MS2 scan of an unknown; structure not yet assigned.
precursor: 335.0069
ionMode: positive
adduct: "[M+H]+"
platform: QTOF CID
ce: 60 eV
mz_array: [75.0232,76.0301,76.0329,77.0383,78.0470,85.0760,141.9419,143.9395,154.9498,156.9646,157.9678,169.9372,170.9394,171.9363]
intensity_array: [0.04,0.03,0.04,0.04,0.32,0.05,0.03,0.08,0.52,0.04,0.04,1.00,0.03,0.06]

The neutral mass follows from [M+H]+ as 335.0069 - 1.0073 = 333.9996 Da.
The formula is C11H15BrN2O3S (+2.8 ppm, RDBE 5).
Main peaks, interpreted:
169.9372 C6H3BrO+, loss of C5H13N2O2S
156.9646 C6H6Br+, loss of C5H10N2O3S
154.9498 C6H4Br+, loss of C5H12N2O3S
85.0760 C4H9N2+, loss of C7H7BrO3S
78.0470 C6H6+, loss of C5H10BrN2O3S
77.0383 C6H5+, loss of C5H11BrN2O3S; phenyl
75.0232 C6H3+, loss of C5H13BrN2O3S
Fragmentation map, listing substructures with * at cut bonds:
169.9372 *Oc1ccc(Br)c(*)c1
156.9646 *c1ccc(Br)c(*)c1
154.9498 *c1ccc(Br)c(*)c1
85.0760 *N1CCC(N)C1
Answer: 1-(2-bromo-5-methoxybenzenesulfonyl)pyrrolidin-3-amine; C11H15BrN2O3S; COc1ccc(Br)c(S(=O)(=O)N2CCC(N)C2)c1
